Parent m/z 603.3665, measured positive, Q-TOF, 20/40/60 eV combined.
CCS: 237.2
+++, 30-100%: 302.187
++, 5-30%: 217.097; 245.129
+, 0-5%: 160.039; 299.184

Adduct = [2M+H]+
Neutral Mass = 301.1790
Formula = C17H23N3O2
Precursor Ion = C34H47N6O4+
Name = N-{[3-(piperidine-1-carbonyl)phenyl]methyl}azetidine-1-carboxamide
Smiles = O=C(NCc1cccc(C(=O)N2CCCCC2)c1)N1CCC1
